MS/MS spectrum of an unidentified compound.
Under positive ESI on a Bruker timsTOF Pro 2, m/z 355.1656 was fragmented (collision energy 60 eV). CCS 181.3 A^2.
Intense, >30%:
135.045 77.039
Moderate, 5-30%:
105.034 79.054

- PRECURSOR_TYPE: [M+H]+
- Mass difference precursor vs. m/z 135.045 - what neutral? C12H16N2O2
- Substructure-indicative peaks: 135.045 = methylenedioxybenzyl or methoxybenzoyl, 77.039 = phenyl
- Write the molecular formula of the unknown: C20H22N2O4
- Rings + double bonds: 11
- Which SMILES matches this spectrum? Cc1ccc(C#N)cc1OCC(O)CN(C)Cc1ccc2c(c1)OCO2
